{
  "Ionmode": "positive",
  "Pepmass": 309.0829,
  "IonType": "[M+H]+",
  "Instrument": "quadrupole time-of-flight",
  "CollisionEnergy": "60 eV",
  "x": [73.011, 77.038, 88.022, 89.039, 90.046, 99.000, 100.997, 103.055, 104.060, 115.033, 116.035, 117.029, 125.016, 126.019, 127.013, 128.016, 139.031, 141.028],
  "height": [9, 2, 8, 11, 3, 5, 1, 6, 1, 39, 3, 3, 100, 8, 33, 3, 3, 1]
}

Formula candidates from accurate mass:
C7H19Cl2FN6S (+1.1 ppm), C15H17ClN2OS (+2.0 ppm), C6H13F4N6O2P (-5.7 ppm); 70 CHNOPSFCl formulas within 10 ppm
Provide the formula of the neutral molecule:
C15H17ClN2OS
Label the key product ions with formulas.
125.016 C7H6Cl+, 115.033 C4H7N2S+, 89.039 C7H5+
Groups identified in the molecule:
amide; benzene ring; thiazole; aryl chloride
Structure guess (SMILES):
n1c(C)csc1NC(=O)C(c1ccc(Cl)cc1)C(C)C
